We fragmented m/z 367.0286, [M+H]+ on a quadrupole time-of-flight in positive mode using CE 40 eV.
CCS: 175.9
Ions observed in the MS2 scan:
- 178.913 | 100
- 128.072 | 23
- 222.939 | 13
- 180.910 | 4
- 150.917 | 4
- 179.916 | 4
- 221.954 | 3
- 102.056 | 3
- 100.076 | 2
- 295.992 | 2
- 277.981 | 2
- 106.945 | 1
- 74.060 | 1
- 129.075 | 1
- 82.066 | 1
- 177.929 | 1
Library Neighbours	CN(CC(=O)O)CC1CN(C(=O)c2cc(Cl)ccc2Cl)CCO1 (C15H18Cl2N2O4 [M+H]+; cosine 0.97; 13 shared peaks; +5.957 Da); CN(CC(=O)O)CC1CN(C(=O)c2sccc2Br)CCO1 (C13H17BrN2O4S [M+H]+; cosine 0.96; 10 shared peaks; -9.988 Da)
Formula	C13H16Cl2N2O4S
Precursor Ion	C13H17Cl2N2O4S+
Diagnostic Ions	100.076 = methylene-morpholinium
Smiles	CN(CC(=O)O)CC1CN(C(=O)c2cc(Cl)sc2Cl)CCO1
